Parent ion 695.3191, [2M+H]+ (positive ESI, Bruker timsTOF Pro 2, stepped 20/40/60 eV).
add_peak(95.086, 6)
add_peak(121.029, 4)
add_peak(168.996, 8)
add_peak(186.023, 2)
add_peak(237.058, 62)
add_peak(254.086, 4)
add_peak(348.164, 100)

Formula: C19H25NO3S
Fragments: 348.164 C19H26NO3S+; 254.086 C12H16NO3S+; 237.058 C12H13O3S+; 168.996 C7H5O3S+; 95.086 C7H11+
Name: N-({[1,1'-bi(cyclopropane)]-1-yl}methyl)-4-(cyclopentanesulfonyl)benzamide
Smiles: O=C(NCC1(C2CC2)CC1)c1ccc(S(=O)(=O)C2CCCC2)cc1
